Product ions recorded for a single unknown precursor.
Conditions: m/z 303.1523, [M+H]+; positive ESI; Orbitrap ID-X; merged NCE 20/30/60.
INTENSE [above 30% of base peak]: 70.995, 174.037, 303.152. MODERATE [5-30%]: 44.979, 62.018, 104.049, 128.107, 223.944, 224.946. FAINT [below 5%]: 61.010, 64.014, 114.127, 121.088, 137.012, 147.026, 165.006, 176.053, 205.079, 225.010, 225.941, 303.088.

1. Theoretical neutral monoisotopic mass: 302.1453
2. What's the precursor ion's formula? C17H23N2OS+
3. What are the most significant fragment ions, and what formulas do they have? 174.037 C10H8NS+, 128.107 C7H14NO+, 114.127 C7H16N+
4. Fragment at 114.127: C7H16N+
5. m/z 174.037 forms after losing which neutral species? C7H15NO
6. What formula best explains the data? C17H22N2OS
7. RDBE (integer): 8
8. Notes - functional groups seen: tertiary amine; benzene ring; thiazole
9. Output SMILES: CN(Cc1csc(-c2ccccc2)n1)CC1CCCCO1
